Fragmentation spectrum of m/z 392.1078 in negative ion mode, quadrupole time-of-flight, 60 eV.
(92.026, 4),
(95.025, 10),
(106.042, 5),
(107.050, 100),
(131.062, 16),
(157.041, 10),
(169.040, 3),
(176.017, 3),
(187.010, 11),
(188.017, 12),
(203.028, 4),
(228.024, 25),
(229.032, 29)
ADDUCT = [M-H]-
FORMULA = C21H19N3O3S
FRAGMENTS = 228.024 C11H6N3OS-, 203.028 C10H7N2OS-, 187.010 C10H5NOS-, 107.050 C7H7O-
GROUPS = amide, lactam, benzene ring, thiazole
SMILES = Cc1cccc(OC(C)C(=O)Nc2nc(-c3ccc4c(c3)CC(=O)N4)cs2)c1
NAME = 2-(3-methylphenoxy)-N-[4-(2-oxo-2,3-dihydro-1H-indol-5-yl)-1,3-thiazol-2-yl]propanamide
